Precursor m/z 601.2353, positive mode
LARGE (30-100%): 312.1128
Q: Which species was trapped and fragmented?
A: [2M+Na]+
Q: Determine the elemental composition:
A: C15H16FN3O2
Q: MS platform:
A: Bruker timsTOF Pro 2
Q: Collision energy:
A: 20/40/60 eV combined
Q: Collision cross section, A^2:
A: 234.0
